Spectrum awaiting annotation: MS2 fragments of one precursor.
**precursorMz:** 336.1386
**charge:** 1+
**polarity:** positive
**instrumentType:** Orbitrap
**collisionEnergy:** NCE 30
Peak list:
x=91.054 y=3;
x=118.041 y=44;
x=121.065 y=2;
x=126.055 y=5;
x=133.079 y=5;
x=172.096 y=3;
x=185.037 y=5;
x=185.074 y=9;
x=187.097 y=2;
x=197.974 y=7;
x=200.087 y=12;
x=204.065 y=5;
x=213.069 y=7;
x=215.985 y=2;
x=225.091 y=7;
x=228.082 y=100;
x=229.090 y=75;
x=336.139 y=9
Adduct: [M+H]+
Neutral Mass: 335.1322
Precursor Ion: C21H19FNO2+
Fragments: 229.090 C14H12FNO+; 228.082 C14H11FNO+; 118.041 C8H6O+
Diagnostic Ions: 91.054 = benzyl/tropylium
Formula: C21H18FNO2
Rdbe: 13
Groups: amide; benzene ring; aryl fluoride
Smiles: Cc1cccc(OCc2ccc(C(=O)Nc3ccc(F)cc3)cc2)c1
